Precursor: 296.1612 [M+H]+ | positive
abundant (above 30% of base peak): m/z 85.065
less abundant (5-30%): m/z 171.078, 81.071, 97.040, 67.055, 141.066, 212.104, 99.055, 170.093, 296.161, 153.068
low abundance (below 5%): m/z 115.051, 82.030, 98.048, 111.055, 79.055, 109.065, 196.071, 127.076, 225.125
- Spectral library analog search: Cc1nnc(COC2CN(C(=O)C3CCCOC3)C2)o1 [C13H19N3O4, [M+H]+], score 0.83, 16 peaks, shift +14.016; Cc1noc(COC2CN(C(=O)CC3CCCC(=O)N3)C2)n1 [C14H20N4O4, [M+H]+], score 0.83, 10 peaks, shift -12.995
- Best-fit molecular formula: C14H21N3O4
- What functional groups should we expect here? amide
- What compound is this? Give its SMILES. Cc1nnc(COC2CN(C(=O)CC3CCCCO3)C2)o1
- Which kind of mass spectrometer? Bruker timsTOF Pro 2
- CE: 40 eV
- CCS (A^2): 169.9
